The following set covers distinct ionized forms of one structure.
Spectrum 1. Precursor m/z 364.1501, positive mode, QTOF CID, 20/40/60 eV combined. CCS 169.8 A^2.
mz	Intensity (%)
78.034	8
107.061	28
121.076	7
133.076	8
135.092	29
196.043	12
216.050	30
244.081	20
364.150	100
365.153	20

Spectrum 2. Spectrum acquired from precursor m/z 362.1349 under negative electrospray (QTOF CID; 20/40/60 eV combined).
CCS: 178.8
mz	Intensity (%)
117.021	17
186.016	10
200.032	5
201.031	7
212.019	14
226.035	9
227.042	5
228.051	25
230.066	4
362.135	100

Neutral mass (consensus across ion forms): 363.1428 from 364.1501 as [M+H]+; 363.1422 from 362.1349 as [M-H]-
formula: C16H16F3N7
fragments: from the [M+H]+ precursor, 244.081 C9H9F3N5+; 216.050 C7H5F3N5+; 196.043 C7H4F2N5+; 135.092 C8H11N2+; 107.061 C6H7N2+
smiles: FC(F)(F)c1nc(N2CCCN(c3ccccn3)CC2)c2nc[nH]c2n1
